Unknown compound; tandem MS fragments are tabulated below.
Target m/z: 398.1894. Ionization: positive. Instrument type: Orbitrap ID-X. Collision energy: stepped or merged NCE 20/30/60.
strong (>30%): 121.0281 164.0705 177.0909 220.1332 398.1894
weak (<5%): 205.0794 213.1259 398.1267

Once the [M+H]+ adduct is accounted for, M = 398.1894 - 1.0073 = 397.1821 Da.
Note: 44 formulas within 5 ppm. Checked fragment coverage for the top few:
C14H23N9O5 -0.2 ppm, 100%
C22H27N3O2S -0.7 ppm, 100%
C19H28FN3O3S -3.6 ppm, 100%
Although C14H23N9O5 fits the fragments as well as C22H27N3O2S does, the formula is C22H27N3O2S (-0.7 ppm, RDBE 11).
Candidate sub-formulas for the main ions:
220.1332 C13H18NO2+, loss of C9H10N2S
177.0909 C11H13O2+, loss of C11H15N3S
164.0705 C9H10NO2+, loss of C13H18N2S
121.0281 C7H5O2+, loss of C15H23N3S
Verdict: c1cc(C(=O)NCCn2nc(C)c(-c3ccsc3)c2C)ccc1OCCCC (formula C22H27N3O2S).
